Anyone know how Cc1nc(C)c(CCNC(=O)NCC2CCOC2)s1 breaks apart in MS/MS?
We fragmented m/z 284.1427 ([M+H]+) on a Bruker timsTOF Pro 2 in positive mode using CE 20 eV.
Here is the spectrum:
'102.0916' '117' C5H12NO+
'140.0536' '276' C7H10NS+
'157.0802' '287' C7H13N2S+
'183.0595' '677' C8H11N2OS+
'185.0556' '43'
'284.1434' '1000' C13H22N3O2S+
CCS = 154.4
